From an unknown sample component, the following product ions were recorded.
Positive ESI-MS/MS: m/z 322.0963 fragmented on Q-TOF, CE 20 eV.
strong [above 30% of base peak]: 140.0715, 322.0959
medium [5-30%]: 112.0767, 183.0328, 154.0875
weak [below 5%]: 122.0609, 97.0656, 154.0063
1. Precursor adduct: [M+H]+
2. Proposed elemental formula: C15H16ClN3O3
3. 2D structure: COc1c(Cl)cccc1-c1noc(CCC2CCC(=O)N2)n1
